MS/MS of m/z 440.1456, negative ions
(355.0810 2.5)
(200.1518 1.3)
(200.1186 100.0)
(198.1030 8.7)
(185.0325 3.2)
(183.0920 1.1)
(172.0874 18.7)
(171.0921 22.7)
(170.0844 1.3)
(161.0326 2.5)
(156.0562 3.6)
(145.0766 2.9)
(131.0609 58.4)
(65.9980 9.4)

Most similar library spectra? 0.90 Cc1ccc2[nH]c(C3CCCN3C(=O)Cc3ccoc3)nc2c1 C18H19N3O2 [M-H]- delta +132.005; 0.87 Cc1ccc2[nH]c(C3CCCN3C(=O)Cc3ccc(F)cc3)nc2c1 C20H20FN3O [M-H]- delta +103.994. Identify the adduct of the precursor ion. [M-H]-. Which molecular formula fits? C21H18F3N7O. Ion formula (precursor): C21H17F3N7O-. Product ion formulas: 200.1186 C12H14N3-; 198.1030 C12H12N3-; 172.0874 C10H10N3-; 171.0921 C11H11N2-; 131.0609 C8H7N2-. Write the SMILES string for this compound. Cc1ccc2nc(C3CCCN3C(=O)c3cn(-c4ccc(C(F)(F)F)cn4)nn3)[nH]c2c1. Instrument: Orbitrap ID-X. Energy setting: 60% (normalized).
